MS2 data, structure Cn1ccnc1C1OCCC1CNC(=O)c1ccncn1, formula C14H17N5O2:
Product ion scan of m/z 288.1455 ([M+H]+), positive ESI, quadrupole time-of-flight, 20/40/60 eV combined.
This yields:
> (79.0302,8) <C4H3N2+>
> (107.0615,8) <C6H7N2+>
> (122.0847,8) <C7H10N2+>
> (123.0926,9) <C7H11N2+>
> (133.0770,11) <C8H9N2+>
> (134.0846,10) <C8H10N2+>
> (135.0926,17) <C8H11N2+>
> (136.0514,5) <C6H6N3O+>
> (147.0925,9) <C9H11N2+>
> (153.1032,47) <C8H13N2O+>
> (165.1032,25) <C9H13N2O+>
> (288.1464,100) <C14H18N5O2+>
Collision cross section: 164.8
